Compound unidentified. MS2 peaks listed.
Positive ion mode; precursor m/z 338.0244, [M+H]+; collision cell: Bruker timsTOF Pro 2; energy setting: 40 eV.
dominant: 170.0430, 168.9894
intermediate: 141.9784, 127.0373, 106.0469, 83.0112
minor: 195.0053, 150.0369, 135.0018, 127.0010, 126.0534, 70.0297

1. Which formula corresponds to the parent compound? C11H10F3N3O2S2
2. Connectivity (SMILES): O=C(NCCSc1ncnc2ccsc12)OCC(F)(F)F
